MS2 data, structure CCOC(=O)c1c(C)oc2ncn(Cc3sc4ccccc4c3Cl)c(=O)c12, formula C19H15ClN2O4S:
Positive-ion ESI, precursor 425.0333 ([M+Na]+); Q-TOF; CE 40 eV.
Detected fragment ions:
141.011:178 180.988:999[C9H6ClS+] 339.044:339[C17H11N2O4S+] 425.036:53[C19H15ClN2NaO4S+]
Collision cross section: 199.1
